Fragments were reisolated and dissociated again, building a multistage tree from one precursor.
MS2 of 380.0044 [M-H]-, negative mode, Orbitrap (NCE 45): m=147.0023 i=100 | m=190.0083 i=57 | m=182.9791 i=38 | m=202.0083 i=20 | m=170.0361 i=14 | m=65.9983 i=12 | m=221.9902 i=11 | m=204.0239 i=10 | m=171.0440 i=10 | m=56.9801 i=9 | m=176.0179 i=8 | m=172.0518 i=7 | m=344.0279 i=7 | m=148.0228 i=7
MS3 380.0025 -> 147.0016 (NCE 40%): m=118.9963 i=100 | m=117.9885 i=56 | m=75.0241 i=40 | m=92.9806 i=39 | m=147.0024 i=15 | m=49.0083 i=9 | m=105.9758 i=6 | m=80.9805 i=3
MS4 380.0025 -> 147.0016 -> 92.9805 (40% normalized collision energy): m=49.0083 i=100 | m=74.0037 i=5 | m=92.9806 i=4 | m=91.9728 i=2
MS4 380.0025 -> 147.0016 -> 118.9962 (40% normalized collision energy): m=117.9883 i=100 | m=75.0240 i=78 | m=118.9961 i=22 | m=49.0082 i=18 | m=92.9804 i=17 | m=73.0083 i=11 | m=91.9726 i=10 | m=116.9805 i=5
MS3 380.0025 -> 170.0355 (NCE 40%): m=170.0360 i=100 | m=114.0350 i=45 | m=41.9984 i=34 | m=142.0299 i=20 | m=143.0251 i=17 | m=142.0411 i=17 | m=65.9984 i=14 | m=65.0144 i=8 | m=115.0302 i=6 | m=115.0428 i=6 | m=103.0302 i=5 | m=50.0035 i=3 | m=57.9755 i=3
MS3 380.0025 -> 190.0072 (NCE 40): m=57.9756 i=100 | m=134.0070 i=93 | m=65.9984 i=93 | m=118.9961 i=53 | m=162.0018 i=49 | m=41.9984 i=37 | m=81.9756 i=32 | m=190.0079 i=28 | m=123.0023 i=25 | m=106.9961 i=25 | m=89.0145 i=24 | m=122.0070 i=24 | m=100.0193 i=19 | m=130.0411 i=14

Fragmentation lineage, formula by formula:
C16H12Cl2N3O2S- -(C9H9Cl2NO2)-> C7H3N2S- -(C2H2N2)-> C5HS-
C16H12Cl2N3O2S- -(C9H9Cl2NO2)-> C7H3N2S- -(N2)-> C7H3S-
Q: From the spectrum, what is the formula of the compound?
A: C16H13Cl2N3O2S
Q: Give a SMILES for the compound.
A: O=C(NCC(O)c1cccc(Cl)c1)c1cn[nH]c1-c1ccc(Cl)s1
